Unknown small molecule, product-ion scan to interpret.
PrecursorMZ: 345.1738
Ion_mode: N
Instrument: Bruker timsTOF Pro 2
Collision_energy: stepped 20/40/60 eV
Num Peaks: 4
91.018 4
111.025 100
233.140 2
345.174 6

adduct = [M-H]-
formula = C18H23FN4O2
smiles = O=C(CN1CCCC(c2ccn[nH]2)C1)NCCOc1ccc(F)cc1
